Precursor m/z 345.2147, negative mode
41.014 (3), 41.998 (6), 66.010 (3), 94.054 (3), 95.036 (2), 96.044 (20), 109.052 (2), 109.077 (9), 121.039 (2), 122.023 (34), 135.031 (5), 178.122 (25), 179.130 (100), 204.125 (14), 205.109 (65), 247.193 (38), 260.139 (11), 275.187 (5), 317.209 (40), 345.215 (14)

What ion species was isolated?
[M-H]-
What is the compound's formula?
C16H26N8O
What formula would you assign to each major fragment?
247.193 C14H23N4-; 205.109 C10H13N4O-; 179.130 C9H15N4-; 178.122 C9H14N4-; 122.023 C4H2N4O-
Suggested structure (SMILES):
CCC(C)C(C(=O)Nc1n[nH]c(CCC2CCCC2)n1)n1cnnn1
MS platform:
Orbitrap ID-X, MSn scans merged into one pseudo-MS2
Collision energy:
stepped or merged NCE 20/30/40/45/60
